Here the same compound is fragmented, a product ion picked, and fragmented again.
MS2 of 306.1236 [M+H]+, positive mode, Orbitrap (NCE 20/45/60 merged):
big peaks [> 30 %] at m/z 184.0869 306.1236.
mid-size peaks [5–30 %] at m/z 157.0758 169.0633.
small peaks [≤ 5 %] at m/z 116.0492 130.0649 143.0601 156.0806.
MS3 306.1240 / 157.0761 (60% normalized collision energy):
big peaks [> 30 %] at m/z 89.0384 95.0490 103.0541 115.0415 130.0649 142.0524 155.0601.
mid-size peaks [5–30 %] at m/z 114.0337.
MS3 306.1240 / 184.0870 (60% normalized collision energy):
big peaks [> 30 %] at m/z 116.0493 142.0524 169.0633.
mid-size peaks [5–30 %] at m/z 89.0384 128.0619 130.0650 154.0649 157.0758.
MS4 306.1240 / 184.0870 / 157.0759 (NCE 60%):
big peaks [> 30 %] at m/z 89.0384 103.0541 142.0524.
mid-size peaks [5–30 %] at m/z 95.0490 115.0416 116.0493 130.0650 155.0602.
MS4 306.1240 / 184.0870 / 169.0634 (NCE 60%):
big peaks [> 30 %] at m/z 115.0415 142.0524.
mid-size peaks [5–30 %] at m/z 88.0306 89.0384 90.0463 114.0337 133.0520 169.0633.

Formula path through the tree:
C18H16N3O2+, minus C8H7NO2 gives C10H9N2+
C18H16N3O2+, minus C7H6O2 gives C11H10N3+, minus CHN gives C10H9N2+
C18H16N3O2+, minus C7H6O2 gives C11H10N3+, minus CH3 gives C10H7N3+
Formula	C18H15N3O2
Smiles	Cc1cc2n(n1)C(c1ccc3c(c1)OCO3)Nc1ccccc1-2
Name	5-Benzo[1,3]dioxol-5-yl-2-methyl-5,6-dihydro-pyrazolo[1,5-c]quinazoline
